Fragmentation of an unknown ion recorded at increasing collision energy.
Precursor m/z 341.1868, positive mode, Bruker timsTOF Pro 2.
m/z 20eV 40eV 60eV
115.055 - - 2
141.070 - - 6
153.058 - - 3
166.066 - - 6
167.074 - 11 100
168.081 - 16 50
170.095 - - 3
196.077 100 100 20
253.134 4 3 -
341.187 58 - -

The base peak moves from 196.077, C13H10NO+, at the lowest energy to 167.074, C12H9N+, at the highest.
ADDUCT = [M+H]+
FORMULA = C20H24N2O3
SMILES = Cc1c(C(=O)NC(C)COC2CCOC2)cccc1-c1ccccn1
